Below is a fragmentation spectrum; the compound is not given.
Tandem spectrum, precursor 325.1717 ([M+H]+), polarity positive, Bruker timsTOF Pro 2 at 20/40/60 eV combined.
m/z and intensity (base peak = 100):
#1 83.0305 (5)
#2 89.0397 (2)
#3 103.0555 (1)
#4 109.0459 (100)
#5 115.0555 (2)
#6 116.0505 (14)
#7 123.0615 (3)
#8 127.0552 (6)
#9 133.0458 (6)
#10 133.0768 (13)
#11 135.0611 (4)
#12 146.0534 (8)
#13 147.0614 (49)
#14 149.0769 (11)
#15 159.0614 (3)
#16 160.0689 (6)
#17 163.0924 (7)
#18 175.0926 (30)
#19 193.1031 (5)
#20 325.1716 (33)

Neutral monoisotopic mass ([M+H]+): 325.1717 - 1.0073 = 324.1644 Da
formula_candidates=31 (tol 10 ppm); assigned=C20H21FN2O; error=+1.9 ppm; rdbe=11
Fragment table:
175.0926 C12H12F+, loss of C8H10N2O
163.0924 C11H12F+, loss of C9H10N2O
160.0689 C11H9F+, loss of C9H13N2O
149.0769 C10H10F+, loss of C10H12N2O
147.0614 C10H8F+, loss of C10H14N2O
146.0534 C10H7F+, loss of C10H15N2O
109.0459 C7H6F+, loss of C13H16N2O; fluorobenzyl
In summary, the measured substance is N#Cc1ccc(CNCC2(c3ccc(F)cc3)CCOCC2)cc1, of composition C20H21FN2O.
